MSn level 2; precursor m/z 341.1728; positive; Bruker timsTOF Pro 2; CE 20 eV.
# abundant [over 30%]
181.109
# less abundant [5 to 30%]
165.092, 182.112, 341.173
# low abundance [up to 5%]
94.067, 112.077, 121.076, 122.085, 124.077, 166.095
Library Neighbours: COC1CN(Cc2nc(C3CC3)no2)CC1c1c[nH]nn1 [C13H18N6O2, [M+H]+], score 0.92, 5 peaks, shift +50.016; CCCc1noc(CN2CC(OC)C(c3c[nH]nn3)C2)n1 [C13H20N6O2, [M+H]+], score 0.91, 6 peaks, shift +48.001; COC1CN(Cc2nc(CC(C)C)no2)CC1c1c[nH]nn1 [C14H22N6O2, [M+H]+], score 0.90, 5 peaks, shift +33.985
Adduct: [M+H]+
Neutral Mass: 340.1648
Formula: C17H20N6O2
Fragments: 181.109 C8H13N4O+
Smiles: N1(Cc2nc(Cc3ccccc3)no2)CC(OC)C(c2c[nH]nn2)C1
